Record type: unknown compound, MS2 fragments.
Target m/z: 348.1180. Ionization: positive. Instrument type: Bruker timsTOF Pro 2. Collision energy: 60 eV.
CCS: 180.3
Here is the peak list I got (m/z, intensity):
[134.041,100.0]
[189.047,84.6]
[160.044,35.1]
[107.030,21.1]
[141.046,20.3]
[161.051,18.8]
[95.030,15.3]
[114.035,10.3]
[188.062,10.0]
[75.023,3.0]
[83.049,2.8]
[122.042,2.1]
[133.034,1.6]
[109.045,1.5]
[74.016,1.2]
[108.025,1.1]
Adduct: [M+H]+. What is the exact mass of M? 347.1104. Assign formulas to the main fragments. 189.047 C10H6FN2O+, 188.062 C10H7FN3+, 161.051 C9H6FN2+, 160.044 C6H10NO2S+, 95.030 C6H4F+. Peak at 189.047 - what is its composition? C10H6FN2O+. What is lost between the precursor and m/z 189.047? C7H13NOS. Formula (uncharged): C17H18FN3O2S. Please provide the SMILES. O=C(c1ccn(-c2ccc(F)cc2)n1)N1CCSC2COCCC21.
